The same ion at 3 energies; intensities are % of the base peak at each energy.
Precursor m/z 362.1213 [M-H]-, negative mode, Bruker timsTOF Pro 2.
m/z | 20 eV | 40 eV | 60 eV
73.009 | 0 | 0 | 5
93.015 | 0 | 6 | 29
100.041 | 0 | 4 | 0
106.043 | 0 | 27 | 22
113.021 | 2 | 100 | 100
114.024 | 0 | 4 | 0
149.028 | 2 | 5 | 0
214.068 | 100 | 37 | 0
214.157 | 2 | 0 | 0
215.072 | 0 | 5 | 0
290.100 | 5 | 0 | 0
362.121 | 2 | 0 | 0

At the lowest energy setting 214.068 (C10H10F2NO2-) is the base peak; at the highest, 113.021 (C6H3F2-) is.
1. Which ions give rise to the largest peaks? 214.068 C10H10F2NO2-; 113.021 C6H3F2-; 93.015 C6H2F-
2. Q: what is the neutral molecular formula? C19H19F2NO4
3. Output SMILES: COc1ccccc1CC(=O)N(CCC(=O)O)Cc1cccc(F)c1F
